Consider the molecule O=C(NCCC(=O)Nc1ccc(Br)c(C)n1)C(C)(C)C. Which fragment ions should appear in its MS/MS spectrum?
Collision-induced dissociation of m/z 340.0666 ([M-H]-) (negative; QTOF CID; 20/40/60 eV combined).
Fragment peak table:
340.0666 : 920 | 238.9824 : 236 | 226.9824 : 39 | 184.9716 : 999 | 100.0764 : 86 | 78.9181 : 394
CCS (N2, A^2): 173.7
